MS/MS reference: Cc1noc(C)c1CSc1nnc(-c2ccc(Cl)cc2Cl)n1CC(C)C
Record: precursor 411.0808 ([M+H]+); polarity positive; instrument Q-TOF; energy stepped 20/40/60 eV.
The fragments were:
strong (>30%): 110.061 [C6H8NO+] 245.966 [C8H6Cl2N3S+] 302.028 [C12H14Cl2N3S+] 411.081 [C18H21Cl2N4OS+]
medium (5-30%): 68.050 [C4H6N+] 171.972
CCS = 191.4
